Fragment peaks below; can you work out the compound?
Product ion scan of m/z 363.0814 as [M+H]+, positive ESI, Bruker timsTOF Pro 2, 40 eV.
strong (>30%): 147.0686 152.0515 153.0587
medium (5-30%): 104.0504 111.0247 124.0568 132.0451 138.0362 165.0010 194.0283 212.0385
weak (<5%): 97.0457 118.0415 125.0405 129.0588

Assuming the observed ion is [M+H]+, M is 363.0814 - 1.0073 = 362.0741 Da.
Against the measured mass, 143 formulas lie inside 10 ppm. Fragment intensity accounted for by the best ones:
C15H9F3N6O2 +0.6 ppm, 100%
C17H15FN2O4S +1.3 ppm, 100%
C12H10F4N6O3 -2.6 ppm, 100%
Equally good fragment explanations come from C17H15FN2O4S and C15H9F3N6O2. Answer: C17H15FN2O4S, with +1.3 ppm error and RDBE 11.
Given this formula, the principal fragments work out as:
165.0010 C8H5O2S+, loss of C9H11FN2O2
152.0515 C8H7FNO+, loss of C9H9NO3S
138.0362 C7H8NS+, loss of C10H8FNO4
125.0405 C7H6FO+, loss of C10H10N2O3S
124.0568 C7H7FN+, loss of C10H9NO4S
118.0415 C8H6O+, loss of C9H10FN2O3S
111.0247 C6H4FO+, loss of C11H12N2O3S
97.0457 C6H6F+, loss of C11H10N2O4S
Result: 7-[(7-fluoro-3,4-dihydro-2H-1,4-benzoxazin-4-yl)sulfonyl]-1,2,3,4-tetrahydroisoquinolin-1-one | C17H15FN2O4S | O=C1NCCc2ccc(S(=O)(=O)N3CCOc4cc(F)ccc43)cc21
